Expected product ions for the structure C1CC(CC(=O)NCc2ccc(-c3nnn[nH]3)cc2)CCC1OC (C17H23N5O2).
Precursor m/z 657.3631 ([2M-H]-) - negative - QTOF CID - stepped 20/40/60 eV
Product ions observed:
138.0926  67 C8H12NO-; 170.1189  359 C9H16NO2-;
300.1723  134; 328.1788  999 C17H22N5O2-
Ion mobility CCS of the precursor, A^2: 260.4
